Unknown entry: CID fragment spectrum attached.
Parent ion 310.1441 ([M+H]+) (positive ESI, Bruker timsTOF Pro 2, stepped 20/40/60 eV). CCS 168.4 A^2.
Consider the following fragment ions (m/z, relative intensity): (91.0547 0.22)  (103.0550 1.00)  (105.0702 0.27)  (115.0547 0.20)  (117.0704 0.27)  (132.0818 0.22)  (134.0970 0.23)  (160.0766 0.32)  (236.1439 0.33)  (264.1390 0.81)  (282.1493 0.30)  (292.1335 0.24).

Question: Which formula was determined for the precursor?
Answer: C19H20NO3+
Question: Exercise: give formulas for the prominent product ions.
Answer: 292.1335 C19H18NO2+, 282.1493 C18H20NO2+, 264.1390 C18H18NO+, 236.1439 C17H18N+, 160.0766 C10H10NO+, 117.0704 C9H9+, 105.0702 C8H9+, 103.0550 C8H7+
Question: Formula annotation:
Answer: C19H19NO3
Question: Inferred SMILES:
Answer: CC(CNC(=O)C1Cc2ccccc21)(C(=O)O)c1ccccc1
